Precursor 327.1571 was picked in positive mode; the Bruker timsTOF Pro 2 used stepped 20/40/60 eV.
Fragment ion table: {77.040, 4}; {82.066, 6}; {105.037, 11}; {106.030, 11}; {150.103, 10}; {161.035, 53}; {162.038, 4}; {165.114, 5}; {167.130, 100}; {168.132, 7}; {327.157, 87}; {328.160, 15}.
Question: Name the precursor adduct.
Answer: [M+H]+
Question: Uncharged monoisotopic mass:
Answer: 326.1491
Question: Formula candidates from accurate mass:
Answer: C13H19FN6O3 (-1.4 ppm), C16H18N6O2 (+2.1 ppm), C15H23ClN4O2 (-3.5 ppm), C15H25F3O2S (-8.9 ppm), C9H23N6O5P (+9.4 ppm); 48 CHNOPSFCl formulas within 10 ppm
Question: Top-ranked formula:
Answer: C16H18N6O2
Question: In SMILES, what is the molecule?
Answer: Cn1cnnc1C1CCN(C(=O)c2cc(-c3ccco3)[nH]n2)CC1
